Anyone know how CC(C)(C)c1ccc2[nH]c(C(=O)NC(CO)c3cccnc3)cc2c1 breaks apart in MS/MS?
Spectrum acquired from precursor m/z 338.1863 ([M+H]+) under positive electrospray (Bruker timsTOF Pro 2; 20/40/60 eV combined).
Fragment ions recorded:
dominant:
338.1866 [C20H24N3O2+] / 320.1764 [C20H22N3O+] / 200.1080 [C13H14NO+] / 147.0562 [C8H7N2O+]
intermediate:
264.1138 [C16H14N3O+] / 157.0896 [C11H11N+] / 144.0454 [C9H6NO+] / 122.0609 [C7H8NO+] / 121.0768 [C7H9N2+] / 105.0456 [C6H5N2+]
minor:
277.1704 / 221.1082 [C15H13N2+] / 139.0874 [C7H11N2O+] / 119.0618 [C7H7N2+] / 118.0660 [C8H8N+] / 107.0609 [C6H7N2+] / 104.0501 [C7H6N+] / 94.0657 [C6H8N+] / 80.0502 [C5H6N+]
